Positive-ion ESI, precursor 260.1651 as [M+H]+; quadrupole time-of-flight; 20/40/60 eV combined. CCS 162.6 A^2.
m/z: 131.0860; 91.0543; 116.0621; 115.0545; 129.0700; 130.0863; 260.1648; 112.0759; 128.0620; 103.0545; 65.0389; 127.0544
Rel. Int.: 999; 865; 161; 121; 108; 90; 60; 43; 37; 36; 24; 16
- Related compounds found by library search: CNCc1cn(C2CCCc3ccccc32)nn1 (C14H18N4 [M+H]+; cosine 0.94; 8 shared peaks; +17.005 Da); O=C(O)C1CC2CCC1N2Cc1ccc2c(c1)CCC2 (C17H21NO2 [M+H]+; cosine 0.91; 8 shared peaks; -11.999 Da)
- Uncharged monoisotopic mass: 259.1572
- Molecular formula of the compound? C16H21NO2
- Fragment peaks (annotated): 131.0860 C10H11+; 116.0621 C9H8+; 91.0543 C7H7+
- Top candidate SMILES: CN(CC1CC1c1ccccc1)C1CC(C(=O)O)C1
